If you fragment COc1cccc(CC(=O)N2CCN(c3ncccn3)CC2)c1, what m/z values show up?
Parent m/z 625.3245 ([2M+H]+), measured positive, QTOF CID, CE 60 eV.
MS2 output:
<mz>121.065 122.071 165.114 166.112</mz>
<I>315 574 999 24</I>
